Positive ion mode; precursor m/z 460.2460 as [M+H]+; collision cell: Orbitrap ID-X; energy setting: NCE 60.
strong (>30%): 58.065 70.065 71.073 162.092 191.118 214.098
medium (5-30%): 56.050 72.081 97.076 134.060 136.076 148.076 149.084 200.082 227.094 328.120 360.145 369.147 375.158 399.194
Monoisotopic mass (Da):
459.2383
Which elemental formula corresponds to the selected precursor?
C25H30N7O2+
Assign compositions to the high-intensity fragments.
399.194 C23H23N6O+, 191.118 C11H15N2O+, 162.092 C10H12NO+, 136.076 C8H10NO+, 134.060 C8H8NO+, 71.073 C4H9N+, 70.065 C4H8N+, 58.065 C3H8N+
Which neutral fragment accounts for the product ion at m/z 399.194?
C2H7NO
Composition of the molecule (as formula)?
C25H29N7O2
Double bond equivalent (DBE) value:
15
Can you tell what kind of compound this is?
Diazinanes / Piperazines
Can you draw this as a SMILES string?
COc1cc(N2CCN(C)CC2)ccc1Nc1ncc2c(n1)N(C)c1ccccc1C(=O)N2C
Name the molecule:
ERK5-IN-1
